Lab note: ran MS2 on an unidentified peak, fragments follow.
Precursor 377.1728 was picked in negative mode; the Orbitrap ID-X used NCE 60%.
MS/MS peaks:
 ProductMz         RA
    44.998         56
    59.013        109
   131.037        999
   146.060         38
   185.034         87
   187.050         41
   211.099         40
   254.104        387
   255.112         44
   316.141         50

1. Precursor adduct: [M+HCOO]-
2. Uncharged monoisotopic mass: 332.1736
3. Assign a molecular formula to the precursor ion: C19H25N2O6-
4. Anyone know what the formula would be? C18H24N2O4
5. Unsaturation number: 8
6. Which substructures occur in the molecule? amide; alcohol; methoxy; benzene ring; indole
7. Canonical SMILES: COc1ccc2cc(C(=O)NCC3(OCCO)CCCC3)[nH]c2c1
